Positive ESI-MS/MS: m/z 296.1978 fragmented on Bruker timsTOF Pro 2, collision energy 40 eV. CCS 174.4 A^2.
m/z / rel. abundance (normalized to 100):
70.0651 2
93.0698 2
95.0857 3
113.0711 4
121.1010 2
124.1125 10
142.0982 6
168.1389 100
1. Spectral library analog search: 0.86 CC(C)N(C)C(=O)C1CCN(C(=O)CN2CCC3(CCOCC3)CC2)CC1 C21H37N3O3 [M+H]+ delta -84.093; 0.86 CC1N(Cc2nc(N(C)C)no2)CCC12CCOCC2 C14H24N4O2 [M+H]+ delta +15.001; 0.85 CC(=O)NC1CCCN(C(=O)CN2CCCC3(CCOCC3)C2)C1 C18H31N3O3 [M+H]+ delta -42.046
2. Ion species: [M+H]+
3. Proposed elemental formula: C15H25N3O3
4. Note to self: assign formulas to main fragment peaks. 168.1389 C10H18NO+; 142.0982 C6H12N3O+; 124.1125 C8H14N+; 113.0711 C5H9N2O+
5. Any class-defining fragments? 70.0651 = pyrrolinium (proline/pyrrolidine immonium)
6. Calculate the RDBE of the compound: 5
7. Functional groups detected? amide; lactam; tertiary amine; piperazine; pyrrolidine
8. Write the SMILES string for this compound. O1CCC2(CC1)CCN(CC(=O)N1CCNC(=O)C1)C2C
9. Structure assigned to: 4-(2-{1-methyl-8-oxa-2-azaspiro[4.5]decan-2-yl}acetyl)piperazin-2-one
